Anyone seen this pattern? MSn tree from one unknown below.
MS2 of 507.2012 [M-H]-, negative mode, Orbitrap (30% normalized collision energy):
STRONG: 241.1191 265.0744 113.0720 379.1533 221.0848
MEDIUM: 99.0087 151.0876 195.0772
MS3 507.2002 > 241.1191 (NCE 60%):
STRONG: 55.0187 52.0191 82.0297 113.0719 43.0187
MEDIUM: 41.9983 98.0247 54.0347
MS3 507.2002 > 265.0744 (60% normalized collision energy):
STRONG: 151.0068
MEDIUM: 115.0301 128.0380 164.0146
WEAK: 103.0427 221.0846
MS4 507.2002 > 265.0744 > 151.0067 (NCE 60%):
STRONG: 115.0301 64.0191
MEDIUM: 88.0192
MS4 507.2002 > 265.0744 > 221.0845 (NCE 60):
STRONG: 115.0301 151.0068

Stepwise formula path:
C24H32ClN4O6- -(C13H15ClN2O2)-> C11H17N2O4-
C24H32ClN4O6- -(C11H18N2O4)-> C13H14ClN2O2- -(C6H10O2)-> C7H4ClN2-
C24H32ClN4O6- -(C11H18N2O4)-> C13H14ClN2O2- -(CO2)-> C12H14ClN2-
formula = C24H33ClN4O6
class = Carboxylic acids and derivatives / Amino acids, peptides, and analogues
name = Belnacasan
smiles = CCOC1OC(=O)CC1NC(=O)C1CCCN1C(=O)C(NC(=O)c1ccc(N)c(Cl)c1)C(C)(C)C
